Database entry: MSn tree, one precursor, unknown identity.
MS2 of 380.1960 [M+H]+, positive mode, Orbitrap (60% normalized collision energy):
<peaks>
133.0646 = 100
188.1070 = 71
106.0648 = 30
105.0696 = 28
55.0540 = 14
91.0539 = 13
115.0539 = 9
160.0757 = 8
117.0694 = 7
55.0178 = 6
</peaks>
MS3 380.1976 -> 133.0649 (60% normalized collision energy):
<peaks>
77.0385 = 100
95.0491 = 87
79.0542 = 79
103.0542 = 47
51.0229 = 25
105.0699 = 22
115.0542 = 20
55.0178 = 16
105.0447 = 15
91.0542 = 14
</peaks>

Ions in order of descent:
C22H26N3O3+ -(C13H17N3O2)-> C9H9O+
1. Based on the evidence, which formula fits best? C22H25N3O3
2. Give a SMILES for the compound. O=C(NCc1cccc(NC(=O)C2CCC2)c1)NC1c2ccccc2CC1O
